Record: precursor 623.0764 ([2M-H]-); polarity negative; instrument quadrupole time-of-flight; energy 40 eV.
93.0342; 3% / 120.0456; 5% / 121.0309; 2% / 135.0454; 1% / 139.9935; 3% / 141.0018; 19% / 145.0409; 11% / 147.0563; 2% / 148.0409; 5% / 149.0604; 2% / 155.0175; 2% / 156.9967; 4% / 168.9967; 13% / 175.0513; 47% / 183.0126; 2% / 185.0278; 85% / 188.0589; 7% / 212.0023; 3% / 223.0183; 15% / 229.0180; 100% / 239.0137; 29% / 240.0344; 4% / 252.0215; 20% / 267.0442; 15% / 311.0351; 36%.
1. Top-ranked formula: C12H12N2O6S
2. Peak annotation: 267.0442 C11H11N2O4S-, 229.0180 C9H9O5S-, 223.0183 C9H7N2O3S-, 212.0023 C8H6NO4S-, 185.0278 C8H9O3S-, 168.9967 C7H5O3S-, 156.9967 C6H5O3S-, 141.0018 C6H5O2S-
3. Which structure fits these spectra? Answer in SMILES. CCOc1ccc(S(=O)(=O)Nc2cnoc2)cc1C(=O)O
